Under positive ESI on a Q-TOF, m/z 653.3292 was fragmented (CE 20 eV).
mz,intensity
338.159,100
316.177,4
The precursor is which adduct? [2M+Na]+
Proposed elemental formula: C16H21N5O2
Determine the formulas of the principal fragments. 338.159 C16H21N5NaO2+
